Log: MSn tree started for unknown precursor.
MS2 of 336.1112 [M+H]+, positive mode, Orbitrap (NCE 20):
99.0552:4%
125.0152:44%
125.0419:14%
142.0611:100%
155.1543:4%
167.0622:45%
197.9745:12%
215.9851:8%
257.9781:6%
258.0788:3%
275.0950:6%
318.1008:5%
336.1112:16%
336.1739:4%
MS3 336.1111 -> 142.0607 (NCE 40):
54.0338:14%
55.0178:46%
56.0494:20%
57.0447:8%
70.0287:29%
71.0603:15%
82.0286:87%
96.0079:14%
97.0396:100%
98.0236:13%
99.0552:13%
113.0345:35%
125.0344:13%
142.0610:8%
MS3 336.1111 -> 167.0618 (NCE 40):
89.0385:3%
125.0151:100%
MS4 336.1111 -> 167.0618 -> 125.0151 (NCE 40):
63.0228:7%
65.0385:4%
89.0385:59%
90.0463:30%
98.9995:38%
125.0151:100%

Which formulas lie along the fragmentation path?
C16H19ClN3O3+ -(C11H11ClO)-> C5H8N3O2+
C16H19ClN3O3+ -(C6H7N3O3)-> C10H12Cl+ -(C3H6)-> C7H6Cl+
Formula: C16H18ClN3O3
Smiles: CCCC(C(=O)NCc1cc(=O)[nH]c(=O)[nH]1)c1ccc(Cl)cc1
